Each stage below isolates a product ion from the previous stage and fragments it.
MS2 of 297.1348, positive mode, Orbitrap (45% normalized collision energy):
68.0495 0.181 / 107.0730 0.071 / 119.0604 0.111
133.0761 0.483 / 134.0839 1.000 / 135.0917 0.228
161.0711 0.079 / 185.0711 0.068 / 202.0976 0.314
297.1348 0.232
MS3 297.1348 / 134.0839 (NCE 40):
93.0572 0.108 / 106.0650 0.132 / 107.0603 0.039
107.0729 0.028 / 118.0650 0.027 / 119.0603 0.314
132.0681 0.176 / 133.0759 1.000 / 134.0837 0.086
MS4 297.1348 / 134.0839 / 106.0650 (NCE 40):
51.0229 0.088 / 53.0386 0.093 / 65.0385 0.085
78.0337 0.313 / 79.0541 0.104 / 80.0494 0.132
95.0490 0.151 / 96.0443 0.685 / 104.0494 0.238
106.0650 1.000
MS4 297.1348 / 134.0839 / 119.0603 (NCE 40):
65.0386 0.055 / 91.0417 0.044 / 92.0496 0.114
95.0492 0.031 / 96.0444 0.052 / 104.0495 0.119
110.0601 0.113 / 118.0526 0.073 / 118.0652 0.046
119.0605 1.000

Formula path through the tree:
C16H17N4O2+, minus C8H7N2O2 gives C8H10N2+, minus CH2N gives C7H8N+
C16H17N4O2+, minus C8H7N2O2 gives C8H10N2+, minus CH3 gives C7H7N2+
adduct: [M+H]+
formula: C16H16N4O2
smiles: O=C(c1cc(=O)[nH]c(C2CC2)n1)N1CCCc2ncccc21
